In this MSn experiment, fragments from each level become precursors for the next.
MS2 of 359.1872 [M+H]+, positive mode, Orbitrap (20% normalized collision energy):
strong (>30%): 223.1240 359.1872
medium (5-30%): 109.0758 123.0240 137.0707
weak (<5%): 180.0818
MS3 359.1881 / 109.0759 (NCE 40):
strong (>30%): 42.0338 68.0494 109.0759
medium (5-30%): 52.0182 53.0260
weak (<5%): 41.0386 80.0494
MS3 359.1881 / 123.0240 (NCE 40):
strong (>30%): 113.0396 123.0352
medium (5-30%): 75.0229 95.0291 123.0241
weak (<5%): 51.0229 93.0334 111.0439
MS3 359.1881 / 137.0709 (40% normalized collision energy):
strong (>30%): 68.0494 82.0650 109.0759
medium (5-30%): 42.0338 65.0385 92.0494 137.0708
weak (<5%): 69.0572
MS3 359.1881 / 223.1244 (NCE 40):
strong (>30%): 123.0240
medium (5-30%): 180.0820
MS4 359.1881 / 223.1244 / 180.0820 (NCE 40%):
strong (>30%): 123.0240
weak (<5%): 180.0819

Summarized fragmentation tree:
C19H24FN4O2+, minus C13H15FN2O2 gives C6H9N2+
C19H24FN4O2+, minus C12H20N4O gives C7H4FO+
C19H24FN4O2+, minus C12H15FN2O gives C7H9N2O+
C19H24FN4O2+, minus C7H8N2O gives C12H16FN2O+, minus C2H5N gives C10H11FNO+
State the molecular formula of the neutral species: C19H23FN4O2
SMILES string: Cc1n[nH]c(C)c1CC(=O)N1CCCN(C(=O)c2ccc(F)cc2)CC1
Name: 2-(3,5-dimethyl-1H-pyrazol-4-yl)-1-[4-(4-fluorobenzoyl)-1,4-diazepan-1-yl]ethan-1-one
